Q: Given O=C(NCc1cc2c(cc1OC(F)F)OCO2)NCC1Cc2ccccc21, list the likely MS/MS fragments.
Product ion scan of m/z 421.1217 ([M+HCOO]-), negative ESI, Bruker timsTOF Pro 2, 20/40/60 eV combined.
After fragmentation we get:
abundant (>30%)	138.0559 166.0501 325.1200 375.1147
less abundant (5-30%)	121.0284 137.0465 137.0503 138.0630 325.1303
low abundance (<5%)	121.0305
Ion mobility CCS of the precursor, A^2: 193.6
